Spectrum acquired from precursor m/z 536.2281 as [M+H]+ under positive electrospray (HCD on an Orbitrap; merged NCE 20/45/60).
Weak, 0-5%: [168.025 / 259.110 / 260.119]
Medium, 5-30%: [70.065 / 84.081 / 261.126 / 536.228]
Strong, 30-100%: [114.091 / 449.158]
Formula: C29H28F3N5O2
Groups: amide, tertiary amine, aniline nitrogen, benzene ring, morpholine, pyrimidine, trifluoromethyl
Smiles: FC(F)(F)c1cccc(NC(=O)c2ccc(C)c(-c3ccc4nc(NCCN5CCOCC5)ncc4c3)c2)c1
Name: AMG-47a
